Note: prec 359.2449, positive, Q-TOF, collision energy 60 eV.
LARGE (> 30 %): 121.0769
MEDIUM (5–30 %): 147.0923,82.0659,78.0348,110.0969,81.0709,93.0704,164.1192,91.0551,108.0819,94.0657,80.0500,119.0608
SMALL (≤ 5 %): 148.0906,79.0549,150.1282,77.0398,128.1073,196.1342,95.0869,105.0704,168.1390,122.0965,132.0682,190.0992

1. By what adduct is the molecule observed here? [M+H]+
2. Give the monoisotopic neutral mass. 358.2369
3. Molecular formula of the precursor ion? C20H31N4O2+
4. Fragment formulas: 164.1192 C9H14N3+; 147.0923 C9H11N2+; 121.0769 C7H9N2+; 110.0969 C7H12N+; 93.0704 C7H9+; 82.0659 C5H8N+; 81.0709 C6H9+; 78.0348 C5H4N+
5. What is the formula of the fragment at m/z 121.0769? C7H9N2+
6. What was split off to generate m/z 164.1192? C11H17NO2
7. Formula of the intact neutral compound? C20H30N4O2
8. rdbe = 8
9. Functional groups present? amide, secondary amine, pyridine, piperidine, piperazine
10. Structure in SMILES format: O=C(C1CCOC1CC1CCNCC1)N1CCN(c2ccccn2)CC1
